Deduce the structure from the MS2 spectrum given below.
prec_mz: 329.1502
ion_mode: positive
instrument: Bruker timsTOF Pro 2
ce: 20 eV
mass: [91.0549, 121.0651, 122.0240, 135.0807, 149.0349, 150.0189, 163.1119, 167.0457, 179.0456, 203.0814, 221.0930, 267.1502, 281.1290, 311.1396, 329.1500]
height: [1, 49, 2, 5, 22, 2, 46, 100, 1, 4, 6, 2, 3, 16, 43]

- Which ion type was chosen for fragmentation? [M+H]+
- Based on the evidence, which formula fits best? C18H20N2O4
- What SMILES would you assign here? COc1cccc(C(C)(C)CNC(=O)c2cccc(C(=O)O)n2)c1
